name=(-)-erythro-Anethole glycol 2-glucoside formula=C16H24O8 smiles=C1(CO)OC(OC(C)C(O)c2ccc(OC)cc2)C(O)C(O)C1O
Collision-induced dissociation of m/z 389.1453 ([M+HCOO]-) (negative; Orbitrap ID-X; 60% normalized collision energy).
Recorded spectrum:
big peaks at m/z 44.998 [CHO2-].
mid-size peaks at m/z 71.013 [C3H3O2-]; 59.013 [C2H3O2-].
small peaks at m/z 85.029 [C4H5O2-].
